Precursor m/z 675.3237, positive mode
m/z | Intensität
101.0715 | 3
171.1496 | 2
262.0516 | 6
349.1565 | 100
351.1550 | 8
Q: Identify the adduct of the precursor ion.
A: [2M+Na]+
Q: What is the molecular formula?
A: C16H26N2O3S
Q: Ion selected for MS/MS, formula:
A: C32H52N4NaO6S2+
Q: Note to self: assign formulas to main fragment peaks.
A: 262.0516 C11H13NNaO3S+; 101.0715 C4H9N2O+
Q: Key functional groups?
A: sulfone, urea, benzene ring
Q: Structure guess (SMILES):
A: CCC(C)(C)NC(=O)NC(C)CS(=O)(=O)c1ccc(C)cc1
Q: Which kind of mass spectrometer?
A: Bruker timsTOF Pro 2
Q: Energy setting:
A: 20/40/60 eV combined
Q: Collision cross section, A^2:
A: 265.9
